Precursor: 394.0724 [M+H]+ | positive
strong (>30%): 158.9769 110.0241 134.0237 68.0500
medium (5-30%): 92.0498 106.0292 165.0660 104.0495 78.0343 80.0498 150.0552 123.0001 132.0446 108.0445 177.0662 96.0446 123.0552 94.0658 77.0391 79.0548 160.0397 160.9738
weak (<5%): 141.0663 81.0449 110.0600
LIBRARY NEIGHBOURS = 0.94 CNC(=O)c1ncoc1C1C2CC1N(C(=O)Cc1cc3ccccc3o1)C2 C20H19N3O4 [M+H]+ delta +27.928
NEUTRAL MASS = 393.0647
CANDIDATE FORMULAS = C18H17Cl2N3O3 (+1.1 ppm), C16H14Cl2FN7 (-5.2 ppm), C11H13ClF5N5O3 (+6.1 ppm), C11H16N5O9P (-8.8 ppm); 178 CHNOPSFCl formulas within 10 ppm
FORMULA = C18H17Cl2N3O3
PRECURSOR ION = C18H18Cl2N3O3+
FRAGMENTS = 158.9769 C7H5Cl2+; 134.0237 C7H4NO2+; 110.0241 C5H4NO2+
RDBE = 11
SMILES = c1(CC(=O)N2CC3CC2C3c2ocnc2C(=O)NC)ccc(Cl)cc1Cl
INSTRUMENT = Bruker timsTOF Pro 2
COLLISION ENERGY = 60 eV
CCS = 178.9
